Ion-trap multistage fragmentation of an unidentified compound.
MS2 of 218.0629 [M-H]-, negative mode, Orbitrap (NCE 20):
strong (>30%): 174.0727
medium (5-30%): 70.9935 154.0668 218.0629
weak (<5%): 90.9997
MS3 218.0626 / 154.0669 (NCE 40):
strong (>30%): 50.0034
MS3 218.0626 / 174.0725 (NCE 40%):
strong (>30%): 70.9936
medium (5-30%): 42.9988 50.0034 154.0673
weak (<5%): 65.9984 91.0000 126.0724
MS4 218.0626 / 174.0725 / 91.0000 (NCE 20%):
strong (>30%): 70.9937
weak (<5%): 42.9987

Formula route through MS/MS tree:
C9H10F2NO3-, minus CHFO2 gives C8H9FNO-
C9H10F2NO3-, minus CO2 gives C8H10F2NO-
1. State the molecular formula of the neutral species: C9H11F2NO3
2. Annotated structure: CC(C)(C)c1nc(C(F)F)c(C(=O)O)o1
